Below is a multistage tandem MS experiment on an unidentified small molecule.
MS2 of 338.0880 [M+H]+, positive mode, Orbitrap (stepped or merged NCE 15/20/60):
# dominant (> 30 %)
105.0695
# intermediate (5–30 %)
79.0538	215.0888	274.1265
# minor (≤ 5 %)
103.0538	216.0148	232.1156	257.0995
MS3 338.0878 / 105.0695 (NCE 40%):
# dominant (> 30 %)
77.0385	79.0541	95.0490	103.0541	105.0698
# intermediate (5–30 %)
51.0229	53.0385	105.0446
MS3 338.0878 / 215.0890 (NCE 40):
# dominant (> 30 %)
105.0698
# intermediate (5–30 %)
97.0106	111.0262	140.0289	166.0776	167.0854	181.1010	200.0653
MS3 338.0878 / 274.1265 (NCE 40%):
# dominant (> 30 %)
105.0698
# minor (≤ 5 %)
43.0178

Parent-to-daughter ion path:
C16H20NO3S2+, minus C8H11NO3S2 gives C8H9+
{"formula": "C16H19NO3S2", "smiles": "CC(=O)c1ccc(CCNS(=O)(=O)Cc2cccc(C)c2)s1"}
